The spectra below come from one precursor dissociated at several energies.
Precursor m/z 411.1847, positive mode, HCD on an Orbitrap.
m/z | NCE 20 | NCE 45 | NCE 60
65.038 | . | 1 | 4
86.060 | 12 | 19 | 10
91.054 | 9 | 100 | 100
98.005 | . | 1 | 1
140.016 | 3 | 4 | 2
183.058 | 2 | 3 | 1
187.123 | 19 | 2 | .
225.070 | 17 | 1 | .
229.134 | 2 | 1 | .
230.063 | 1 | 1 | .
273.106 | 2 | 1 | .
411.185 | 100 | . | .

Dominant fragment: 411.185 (C22H27N4O2S+) at low energy, 91.054 (C7H7+) at high energy.
1. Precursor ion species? [M+H]+
2. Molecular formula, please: C22H26N4O2S
3. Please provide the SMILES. Cc1nn(Cc2ccccc2)c(C)c1C1COCCN1C(=O)CCc1cncs1
